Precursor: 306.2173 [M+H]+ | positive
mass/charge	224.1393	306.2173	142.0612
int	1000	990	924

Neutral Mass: 305.2103
Formula: C17H27N3O2
Fragments: 224.1393 C11H18N3O2+; 142.0612 C5H8N3O2+
Smiles: CNc1cc(=O)n(C2CCCCC2)c(=O)n1C1CCCCC1
Instrument: Orbitrap ID-X
Collision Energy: NCE 20%
